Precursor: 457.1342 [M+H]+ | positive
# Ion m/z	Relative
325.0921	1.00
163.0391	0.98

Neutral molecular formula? C20H24O12. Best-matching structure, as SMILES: O=c1ccc2ccc(OC3OC(COC4OCC(O)C(O)C4O)C(O)C(O)C3O)cc2o1. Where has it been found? Stellera chamaejasme. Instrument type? Orbitrap ID-X. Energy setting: NCE 15.
